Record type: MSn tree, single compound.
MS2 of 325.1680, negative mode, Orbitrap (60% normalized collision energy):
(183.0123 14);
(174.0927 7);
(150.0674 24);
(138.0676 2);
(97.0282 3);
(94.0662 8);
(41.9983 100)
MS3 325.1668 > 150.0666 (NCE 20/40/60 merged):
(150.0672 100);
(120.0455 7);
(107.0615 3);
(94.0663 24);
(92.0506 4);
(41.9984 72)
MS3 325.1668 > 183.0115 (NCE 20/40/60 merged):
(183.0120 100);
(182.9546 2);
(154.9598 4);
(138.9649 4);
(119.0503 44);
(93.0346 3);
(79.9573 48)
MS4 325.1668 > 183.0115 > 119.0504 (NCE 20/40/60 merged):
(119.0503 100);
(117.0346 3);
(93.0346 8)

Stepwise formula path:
C18H21N4O2- -(C11H13NO)-> C7H8N3O-
Anyone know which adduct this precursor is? [M-H]-. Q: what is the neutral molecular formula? C18H22N4O2. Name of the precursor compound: 5-[1-(5,6,7,8-tetrahydronaphthalene-2-carbonyl)piperidin-2-yl]-2,3-dihydro-1H-1,2,4-triazol-3-one. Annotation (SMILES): O=C(c1ccc2c(c1)CCCC2)N1CCCCC1c1nc(=O)[nH][nH]1.
